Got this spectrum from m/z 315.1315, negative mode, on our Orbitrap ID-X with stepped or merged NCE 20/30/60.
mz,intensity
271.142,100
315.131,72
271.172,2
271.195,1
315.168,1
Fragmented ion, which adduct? [M-H]-. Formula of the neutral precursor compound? C15H19F3N2O2. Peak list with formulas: 271.142 C14H18F3N2-. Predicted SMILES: CCN1CCN(Cc2ccc(C(=O)O)cc2C(F)(F)F)CC1.
